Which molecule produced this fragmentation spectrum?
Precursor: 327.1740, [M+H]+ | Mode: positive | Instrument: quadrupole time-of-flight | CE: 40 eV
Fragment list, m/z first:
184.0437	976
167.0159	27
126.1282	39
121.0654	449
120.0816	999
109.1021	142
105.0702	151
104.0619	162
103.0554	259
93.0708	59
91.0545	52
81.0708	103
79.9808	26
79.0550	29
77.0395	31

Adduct [M+H]+ -> M = 327.1740 - 1.0073 = 326.1667 Da
Accurate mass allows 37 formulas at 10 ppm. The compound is C16H26N2O3S (+0.9 ppm, 5 rings plus double bonds).
Fragment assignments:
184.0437 C8H10NO2S+, loss of C8H17NO
120.0816 C8H10N+, loss of C8H17NO3S
109.1021 C8H13+, loss of C8H14N2O3S
105.0702 C8H9+, loss of C8H18N2O3S
104.0619 C8H8+, loss of C8H19N2O3S
103.0554 C8H7+, loss of C8H20N2O3S
93.0708 C7H9+, loss of C9H18N2O3S
91.0545 C7H7+, loss of C9H20N2O3S; benzyl/tropylium
81.0708 C6H9+, loss of C10H18N2O3S
This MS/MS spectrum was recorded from CC(NCC1(C(O)C(C)C)CC1)c1ccc(S(N)(=O)=O)cc1, which has the formula C16H26N2O3S.
